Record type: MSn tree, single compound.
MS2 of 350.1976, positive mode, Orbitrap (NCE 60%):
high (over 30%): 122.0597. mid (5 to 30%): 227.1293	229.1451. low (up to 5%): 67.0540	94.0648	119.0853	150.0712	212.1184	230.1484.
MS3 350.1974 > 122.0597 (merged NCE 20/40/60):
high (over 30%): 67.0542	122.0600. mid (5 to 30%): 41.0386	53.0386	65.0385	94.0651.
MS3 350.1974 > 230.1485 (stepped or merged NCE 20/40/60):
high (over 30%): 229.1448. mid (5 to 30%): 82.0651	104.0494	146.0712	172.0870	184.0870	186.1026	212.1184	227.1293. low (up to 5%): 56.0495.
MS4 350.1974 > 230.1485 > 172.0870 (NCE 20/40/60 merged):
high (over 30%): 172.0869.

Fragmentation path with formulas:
C20H24N5O+ -(C13H16N4)-> C7H8NO+
Adduct: [M+H]+. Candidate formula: C20H23N5O. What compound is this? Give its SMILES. Cc1cc(C(=O)N2CCC(c3nc(-c4ccccc4)n[nH]3)CC2)c(C)[nH]1.
